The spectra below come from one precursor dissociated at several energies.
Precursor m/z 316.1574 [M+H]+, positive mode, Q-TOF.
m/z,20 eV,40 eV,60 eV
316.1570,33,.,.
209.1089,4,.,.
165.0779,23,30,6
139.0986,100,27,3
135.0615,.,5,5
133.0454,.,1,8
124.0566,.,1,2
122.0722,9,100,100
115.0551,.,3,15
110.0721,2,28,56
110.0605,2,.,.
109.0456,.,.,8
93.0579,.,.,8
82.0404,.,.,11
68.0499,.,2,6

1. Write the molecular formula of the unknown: C16H18FN5O
2. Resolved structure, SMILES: O=C(NCc1nnc2n1CCC2)NC1(c2ccccc2F)CC1
